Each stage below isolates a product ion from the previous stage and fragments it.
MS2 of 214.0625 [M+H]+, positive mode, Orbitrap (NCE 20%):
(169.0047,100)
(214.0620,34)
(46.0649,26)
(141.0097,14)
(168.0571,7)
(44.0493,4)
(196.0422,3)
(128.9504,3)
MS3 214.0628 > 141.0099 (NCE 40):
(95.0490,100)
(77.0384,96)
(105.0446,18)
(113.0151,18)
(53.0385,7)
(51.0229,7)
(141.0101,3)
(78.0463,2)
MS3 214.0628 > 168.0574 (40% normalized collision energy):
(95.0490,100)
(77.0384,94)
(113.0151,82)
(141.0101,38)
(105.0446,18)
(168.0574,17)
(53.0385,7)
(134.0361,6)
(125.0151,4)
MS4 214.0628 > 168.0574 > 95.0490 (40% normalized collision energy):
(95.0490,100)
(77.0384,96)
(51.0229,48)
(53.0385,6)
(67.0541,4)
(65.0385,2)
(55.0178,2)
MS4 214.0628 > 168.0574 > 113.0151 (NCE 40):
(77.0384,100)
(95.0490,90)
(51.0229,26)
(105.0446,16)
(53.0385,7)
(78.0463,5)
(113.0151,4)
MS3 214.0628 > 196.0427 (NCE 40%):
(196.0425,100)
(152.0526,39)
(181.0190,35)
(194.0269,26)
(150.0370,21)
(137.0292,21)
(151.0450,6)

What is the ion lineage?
C10H13ClNO2+ -(C3H7NO)-> C7H6ClO+
C10H13ClNO2+ -(CH2O2)-> C9H11ClN+ -(C3H5N)-> C6H6Cl+
FORMULA	C10H12ClNO2
SMILES	CN(C)C(C(=O)O)c1ccc(Cl)cc1
